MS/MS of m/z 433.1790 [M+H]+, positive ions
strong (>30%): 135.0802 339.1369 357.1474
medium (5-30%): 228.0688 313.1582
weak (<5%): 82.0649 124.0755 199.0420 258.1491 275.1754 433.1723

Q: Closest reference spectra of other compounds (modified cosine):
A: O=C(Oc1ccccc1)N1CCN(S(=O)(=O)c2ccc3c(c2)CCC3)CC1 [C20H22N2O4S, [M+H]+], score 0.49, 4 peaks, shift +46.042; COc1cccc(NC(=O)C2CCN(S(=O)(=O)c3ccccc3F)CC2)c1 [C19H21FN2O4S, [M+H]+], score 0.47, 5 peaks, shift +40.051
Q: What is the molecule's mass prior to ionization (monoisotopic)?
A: 432.1719
Q: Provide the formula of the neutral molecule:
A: C22H28N2O5S
Q: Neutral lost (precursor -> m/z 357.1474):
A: C6H4
Q: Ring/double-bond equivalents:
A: 10
Q: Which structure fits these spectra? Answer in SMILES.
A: C(CS(=O)(=O)NCC1CCN(C(=O)Oc2ccccc2)CC1)c1ccc(OC)cc1
Q: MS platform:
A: Orbitrap ID-X
Q: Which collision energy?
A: NCE 15
